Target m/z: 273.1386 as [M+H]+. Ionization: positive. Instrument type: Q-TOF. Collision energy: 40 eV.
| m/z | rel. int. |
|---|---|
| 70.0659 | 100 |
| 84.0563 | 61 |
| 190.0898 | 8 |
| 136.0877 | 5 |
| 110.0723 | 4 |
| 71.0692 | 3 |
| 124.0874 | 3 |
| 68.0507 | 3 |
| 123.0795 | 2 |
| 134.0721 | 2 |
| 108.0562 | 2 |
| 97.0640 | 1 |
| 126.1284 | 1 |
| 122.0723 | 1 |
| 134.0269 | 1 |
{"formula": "C11H20N4O2S", "smiles": "N1(S(=O)(=O)CC(C)C)CCCC1c1nncn1C"}
